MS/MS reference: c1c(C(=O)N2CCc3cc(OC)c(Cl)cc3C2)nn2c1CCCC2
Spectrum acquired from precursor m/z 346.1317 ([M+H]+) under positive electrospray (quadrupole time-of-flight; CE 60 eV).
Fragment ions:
strong (>30%): 149.0715 [C8H9N2O+]
medium (5-30%): 77.0394 [C6H5+] 91.0550 [C7H7+] 79.0187
weak (<5%): 146.0730
Ion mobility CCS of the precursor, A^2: 185.9
